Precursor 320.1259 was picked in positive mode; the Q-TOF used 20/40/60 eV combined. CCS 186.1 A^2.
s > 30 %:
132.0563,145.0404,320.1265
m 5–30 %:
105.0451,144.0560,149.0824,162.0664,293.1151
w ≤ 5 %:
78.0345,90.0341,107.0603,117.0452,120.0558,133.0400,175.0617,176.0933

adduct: [M+H]+
formula: C16H13N7O
smiles: O=C(NCc1ccc(-n2cncn2)nc1)c1n[nH]c2ccccc12
